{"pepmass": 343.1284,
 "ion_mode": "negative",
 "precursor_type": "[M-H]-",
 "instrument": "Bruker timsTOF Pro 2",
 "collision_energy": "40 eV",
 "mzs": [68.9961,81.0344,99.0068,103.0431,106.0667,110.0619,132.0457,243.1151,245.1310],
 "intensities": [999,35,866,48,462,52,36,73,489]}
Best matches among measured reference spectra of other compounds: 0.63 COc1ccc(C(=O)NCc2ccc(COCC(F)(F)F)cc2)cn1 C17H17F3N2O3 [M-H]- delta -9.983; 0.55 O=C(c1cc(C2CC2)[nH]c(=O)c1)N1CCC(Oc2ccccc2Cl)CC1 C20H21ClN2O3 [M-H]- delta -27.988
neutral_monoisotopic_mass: 344.1348
Possible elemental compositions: C13H29ClN2O2S2 (-0.6 ppm), C16H19F3N2O3 (+2.6 ppm), C11H20ClF3N6O (+5.1 ppm), C19H24N2S2 (-7.0 ppm), C11H18ClFN10 (-9.2 ppm); 72 CHNOPSFCl formulas within 10 ppm
Molecular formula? C16H19F3N2O3
Which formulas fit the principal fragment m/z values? 132.0457 C8H6NO-, 106.0667 C7H8N-, 103.0431 C7H5N-, 99.0068 C2H2F3O-, 68.9961 CF3-
Substructure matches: amide; lactam; benzene ring; trifluoromethyl
Give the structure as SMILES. C1(C(=O)Nc2ccc(COCC(F)(F)F)cc2)CCCC(=O)N1C
